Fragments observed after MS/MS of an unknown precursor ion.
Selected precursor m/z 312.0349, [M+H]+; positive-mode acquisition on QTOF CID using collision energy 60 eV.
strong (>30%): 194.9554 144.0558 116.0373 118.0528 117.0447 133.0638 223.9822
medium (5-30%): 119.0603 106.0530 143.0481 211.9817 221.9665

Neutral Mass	311.0269
Precursor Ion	C12H15BrN3O2+
Fragments	194.9554 C7H4BrN2+; 144.0558 C8H6N3+; 118.0528 C7H6N2+; 117.0447 C7H5N2+; 116.0373 C7H4N2+
Formula	C12H14BrN3O2
Rdbe	7
Groups	amide; pyridine; aryl bromide
Smiles	CC(C)OCC(=O)Nc1ncc2[nH]ccc2c1Br
